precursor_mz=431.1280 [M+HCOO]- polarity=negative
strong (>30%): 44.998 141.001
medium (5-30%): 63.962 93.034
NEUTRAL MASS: 386.1300
CANDIDATE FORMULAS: C20H22N2O4S (-0.6 ppm), C10H18ClF3N10O (-2.0 ppm), C11H21F6N4O2P (-2.2 ppm); 74 CHNOPSFCl formulas within 5 ppm
FORMULA: C20H22N2O4S
RDBE: 11
SMILES: CN(C)C(=O)c1cccc(C(=O)NC2CC(S(=O)(=O)c3ccccc3)C2)c1
INSTRUMENT: Orbitrap ID-X
COLLISION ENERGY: NCE 60
